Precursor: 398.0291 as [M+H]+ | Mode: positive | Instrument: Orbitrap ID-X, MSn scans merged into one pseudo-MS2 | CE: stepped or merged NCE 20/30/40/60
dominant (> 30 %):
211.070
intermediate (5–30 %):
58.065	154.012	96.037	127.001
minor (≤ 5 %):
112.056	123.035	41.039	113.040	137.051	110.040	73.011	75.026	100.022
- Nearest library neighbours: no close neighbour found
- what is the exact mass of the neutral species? 397.0219
- Composition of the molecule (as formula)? C17H14Cl2FN3OS
- Looking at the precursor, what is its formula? C17H15Cl2FN3OS+
- Formula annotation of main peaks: 211.070 C10H12FN2S+, 154.012 C7H5FNS+, 58.065 C3H8N+
- Identify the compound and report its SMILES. CC1CN(C(=O)Nc2ccc(Cl)c(Cl)c2)C(=Nc2ccc(F)cc2)S1
- Name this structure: JR-AB2-011
